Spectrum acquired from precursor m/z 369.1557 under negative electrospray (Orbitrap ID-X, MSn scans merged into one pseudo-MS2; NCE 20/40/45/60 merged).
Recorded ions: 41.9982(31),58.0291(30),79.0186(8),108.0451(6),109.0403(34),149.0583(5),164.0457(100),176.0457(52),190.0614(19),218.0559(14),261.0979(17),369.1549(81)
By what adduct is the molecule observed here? [M-H]-. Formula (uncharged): C19H22N4O4. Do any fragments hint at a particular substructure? 41.9982 = cyanate. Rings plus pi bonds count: 11. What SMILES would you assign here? Cc1[nH]c2cc(=O)[nH]n2c(=O)c1CCC(=O)NC(CO)Cc1ccccc1.
